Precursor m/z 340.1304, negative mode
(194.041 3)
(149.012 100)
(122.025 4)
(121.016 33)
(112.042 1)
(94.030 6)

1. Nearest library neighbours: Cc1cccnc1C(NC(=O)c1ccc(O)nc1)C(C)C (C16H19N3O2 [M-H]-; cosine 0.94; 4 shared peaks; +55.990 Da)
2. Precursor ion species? [M-H]-
3. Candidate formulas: C18H19N3O4 (+0.4 ppm), C16H21F2N3OS (+1.0 ppm), C15H29Cl2NOS (+8.8 ppm); 57 CHNOPSFCl formulas within 10 ppm
4. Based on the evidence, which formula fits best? C18H19N3O4
5. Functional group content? amide; methoxy; benzene ring; pyridine; imidazole
6. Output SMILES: COCC(=O)Nc1ccc(OC)c(OCc2cn3ccccc3n2)c1
7. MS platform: Bruker timsTOF Pro 2
8. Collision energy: 60 eV
9. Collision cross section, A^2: 181.9
